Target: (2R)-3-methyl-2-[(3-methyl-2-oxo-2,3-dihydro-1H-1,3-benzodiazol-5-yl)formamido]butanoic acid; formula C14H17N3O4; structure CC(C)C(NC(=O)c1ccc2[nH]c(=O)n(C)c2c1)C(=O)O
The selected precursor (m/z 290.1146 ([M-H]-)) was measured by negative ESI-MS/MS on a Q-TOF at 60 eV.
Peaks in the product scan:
132.0327	100	C7H4N2O-
89.0262	16
147.0568	14	C8H7N2O-
160.0290	5	C8H4N2O2-
146.0484	4	C8H6N2O-
105.0214	3
145.0401	3	C8H5N2O-
104.0373	2	C3H6NO3-
Ion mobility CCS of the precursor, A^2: 187.7
